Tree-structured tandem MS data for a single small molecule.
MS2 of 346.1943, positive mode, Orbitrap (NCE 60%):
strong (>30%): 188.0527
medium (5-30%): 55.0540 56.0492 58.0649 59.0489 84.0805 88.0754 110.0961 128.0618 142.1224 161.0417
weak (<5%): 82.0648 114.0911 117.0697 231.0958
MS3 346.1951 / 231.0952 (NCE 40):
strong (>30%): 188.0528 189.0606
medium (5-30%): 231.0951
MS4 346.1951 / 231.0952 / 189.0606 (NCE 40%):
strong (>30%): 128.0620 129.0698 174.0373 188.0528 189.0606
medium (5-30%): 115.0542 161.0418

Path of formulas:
C19H28N3OS+, minus C6H13NO gives C13H15N2S+, minus C2H4N gives C11H11NS+
Adduct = [M+H]+
Formula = C19H27N3OS
Smiles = COCCN1CCC(NCc2ccc(-c3scnc3C)cc2)CC1
